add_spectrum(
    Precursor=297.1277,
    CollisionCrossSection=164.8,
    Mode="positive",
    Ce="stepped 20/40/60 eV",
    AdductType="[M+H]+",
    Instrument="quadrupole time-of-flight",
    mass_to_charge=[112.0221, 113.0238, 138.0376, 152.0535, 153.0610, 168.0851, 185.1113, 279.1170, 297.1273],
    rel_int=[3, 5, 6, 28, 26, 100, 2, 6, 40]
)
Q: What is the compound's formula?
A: C14H20N2O3S
Q: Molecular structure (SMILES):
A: n1c(C(C)(C)C)csc1C(C)NC(=O)C1CC1C(=O)O
Q: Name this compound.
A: 2-{[1-(4-tert-butyl-1,3-thiazol-2-yl)ethyl]carbamoyl}cyclopropane-1-carboxylic acid
